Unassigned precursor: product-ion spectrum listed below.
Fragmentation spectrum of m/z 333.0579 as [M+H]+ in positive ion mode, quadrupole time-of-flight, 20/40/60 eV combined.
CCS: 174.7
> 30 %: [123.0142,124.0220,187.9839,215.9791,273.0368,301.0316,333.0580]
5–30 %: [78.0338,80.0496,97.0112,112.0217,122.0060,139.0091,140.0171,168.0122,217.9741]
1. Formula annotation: C12H16N2O5S2
2. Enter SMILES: COC(=O)CSc1ccc(S(=O)(=O)N2CCOCC2)cn1
